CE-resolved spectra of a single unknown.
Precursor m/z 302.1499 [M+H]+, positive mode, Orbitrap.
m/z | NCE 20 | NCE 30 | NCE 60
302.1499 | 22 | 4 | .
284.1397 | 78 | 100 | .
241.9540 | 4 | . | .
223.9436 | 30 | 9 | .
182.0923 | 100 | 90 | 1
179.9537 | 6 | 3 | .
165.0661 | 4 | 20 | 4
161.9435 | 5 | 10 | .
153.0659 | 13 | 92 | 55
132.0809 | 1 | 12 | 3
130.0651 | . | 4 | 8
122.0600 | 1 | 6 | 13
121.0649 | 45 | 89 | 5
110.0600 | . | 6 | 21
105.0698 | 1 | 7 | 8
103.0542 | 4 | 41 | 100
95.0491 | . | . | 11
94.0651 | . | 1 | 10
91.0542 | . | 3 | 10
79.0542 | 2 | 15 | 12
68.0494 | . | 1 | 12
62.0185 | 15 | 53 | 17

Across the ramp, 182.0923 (C8H12N3O2+) is the base peak at the low end and 103.0542 (C8H7+) at the high end.
FRAGMENTS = 284.1397 C16H18N3O2+; 182.0923 C8H12N3O2+; 165.0661 C8H9N2O2+; 153.0659 C7H9N2O2+; 132.0809 C9H10N+; 121.0649 C8H9O+; 110.0600 C6H8NO+; 103.0542 C8H7+
FORMULA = C16H19N3O3
SMILES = O=c1cc(C2CCN(CC(O)c3ccccc3)C2)[nH]c(=O)[nH]1
